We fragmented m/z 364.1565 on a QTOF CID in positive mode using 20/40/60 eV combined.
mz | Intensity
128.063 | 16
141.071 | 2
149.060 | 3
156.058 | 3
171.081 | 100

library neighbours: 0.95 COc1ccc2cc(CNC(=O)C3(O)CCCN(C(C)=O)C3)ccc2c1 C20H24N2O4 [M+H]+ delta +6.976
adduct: [M+H]+
neutral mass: 363.1471
formula: C22H21NO4
fragments: 171.081 C12H11O+, 128.063 C10H8+
smiles: COc1ccc2cc(CNC(=O)C3Oc4ccccc4OC3C)ccc2c1
name: N-[(6-methoxynaphthalen-2-yl)methyl]-3-methyl-2,3-dihydro-1,4-benzodioxine-2-carboxamide
